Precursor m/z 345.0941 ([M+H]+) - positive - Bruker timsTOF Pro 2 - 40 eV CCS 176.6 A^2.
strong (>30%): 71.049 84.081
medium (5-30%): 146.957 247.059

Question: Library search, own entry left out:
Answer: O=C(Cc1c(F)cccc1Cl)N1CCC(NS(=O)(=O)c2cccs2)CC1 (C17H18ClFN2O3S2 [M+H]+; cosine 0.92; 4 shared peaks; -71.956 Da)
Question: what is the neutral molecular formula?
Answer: C14H20N2O4S2
Question: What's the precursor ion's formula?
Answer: C14H21N2O4S2+
Question: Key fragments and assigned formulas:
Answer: 146.957 C4H3O2S2+, 84.081 C5H10N+, 71.049 C4H7O+
Question: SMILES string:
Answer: O=C(C1CCCO1)N1CCC(NS(=O)(=O)c2cccs2)CC1
Question: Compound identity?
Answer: N-[1-(oxolane-2-carbonyl)piperidin-4-yl]thiophene-2-sulfonamide
